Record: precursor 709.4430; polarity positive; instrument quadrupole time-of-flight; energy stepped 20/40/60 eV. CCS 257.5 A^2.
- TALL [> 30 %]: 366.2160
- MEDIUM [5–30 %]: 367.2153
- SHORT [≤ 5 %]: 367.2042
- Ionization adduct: [2M+Na]+
- Theoretical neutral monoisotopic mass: 343.2260
- Elemental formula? C20H29N3O2
- Best-matching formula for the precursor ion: C40H58N6NaO4+
- Peak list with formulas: 366.2160 C20H29N3NaO2+
